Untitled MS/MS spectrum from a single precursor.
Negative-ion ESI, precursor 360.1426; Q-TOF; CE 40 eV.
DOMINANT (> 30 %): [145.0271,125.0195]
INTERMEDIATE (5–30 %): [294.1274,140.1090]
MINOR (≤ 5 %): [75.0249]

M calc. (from [M+HCOO]-): 360.1426 - 44.9982 = 315.1444 Da
Accurate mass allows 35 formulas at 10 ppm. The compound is C16H20F3NO2 (-0.7 ppm, 6 rings plus double bonds).
Fragment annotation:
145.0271 C7H4F3-, loss of C10H17NO4
140.1090 C8H14NO-, loss of C9H7F3O3
125.0195 C7H3F2-, loss of C10H18FNO4
Matched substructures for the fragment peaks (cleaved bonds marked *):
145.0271 *c1cccc(C(F)F)c1F
140.1090 *NCC1CCCC(CO)C1
Taken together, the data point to O=C(NCC1CCCC(CO)C1)c1cccc(C(F)F)c1F (C16H20F3NO2).
Some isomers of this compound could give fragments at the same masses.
